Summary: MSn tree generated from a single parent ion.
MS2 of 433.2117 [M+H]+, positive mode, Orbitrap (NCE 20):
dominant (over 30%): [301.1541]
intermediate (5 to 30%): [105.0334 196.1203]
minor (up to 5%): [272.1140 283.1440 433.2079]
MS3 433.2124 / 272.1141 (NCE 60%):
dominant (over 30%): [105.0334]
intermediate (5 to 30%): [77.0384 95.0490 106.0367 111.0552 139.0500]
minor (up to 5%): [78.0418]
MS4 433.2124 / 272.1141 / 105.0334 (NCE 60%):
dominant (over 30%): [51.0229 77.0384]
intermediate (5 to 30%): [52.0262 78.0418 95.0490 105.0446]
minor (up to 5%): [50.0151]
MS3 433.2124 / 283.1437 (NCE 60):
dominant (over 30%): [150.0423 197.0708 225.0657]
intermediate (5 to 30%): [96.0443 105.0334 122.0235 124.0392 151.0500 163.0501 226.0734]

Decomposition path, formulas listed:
C26H29N2O4+, minus C11H13O gives C15H16N2O3+, minus C8H11N2O2 gives C7H5O+
C26H29N2O4+, minus C9H10O2 gives C17H19N2O2+
1. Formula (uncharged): C26H28N2O4
2. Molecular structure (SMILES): CCOc1cc(NC(=O)c2ccccc2)c(OCC)cc1NC(=O)CCc1ccccc1
